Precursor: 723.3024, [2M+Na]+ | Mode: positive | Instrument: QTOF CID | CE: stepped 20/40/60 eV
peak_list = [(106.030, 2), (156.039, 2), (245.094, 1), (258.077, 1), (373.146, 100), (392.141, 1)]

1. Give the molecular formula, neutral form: C17H20F2N4O2
2. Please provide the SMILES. CC(C)C(Nc1cnc2cc(F)c(F)cc2n1)C(=O)N1CCOCC1
3. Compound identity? 2-[(6,7-difluoroquinoxalin-2-yl)amino]-3-methyl-1-(morpholin-4-yl)butan-1-one
